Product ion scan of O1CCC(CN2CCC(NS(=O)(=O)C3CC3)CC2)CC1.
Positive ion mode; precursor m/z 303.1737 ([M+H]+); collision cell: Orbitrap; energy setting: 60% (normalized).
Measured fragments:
intense (>30%): 67.0542 [C5H7+] 69.0698 [C5H9+] 97.0649 [C6H9O+] 99.0805 [C6H11O+]. moderate (5-30%): 41.0386 [C3H5+] 43.0179 [C2H3O+] 55.0542 [C4H7+] 57.0335 [C3H5O+] 79.0542 [C6H7+] 81.0699 [C6H9+] 84.0808 [C5H10N+] 98.0965 [C6H12N+] 182.1547 [C11H20NO+]. faint (<5%): 44.0495 [C2H6N+] 56.0495 [C3H6N+] 70.0651 [C4H8N+].
